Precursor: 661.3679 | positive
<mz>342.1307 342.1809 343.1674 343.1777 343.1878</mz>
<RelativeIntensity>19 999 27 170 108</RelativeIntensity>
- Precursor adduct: [2M+Na]+
- Molecular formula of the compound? C17H25N3O3
- Instrument: Bruker timsTOF Pro 2
- Collision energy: 40 eV
- Collision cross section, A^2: 250.8
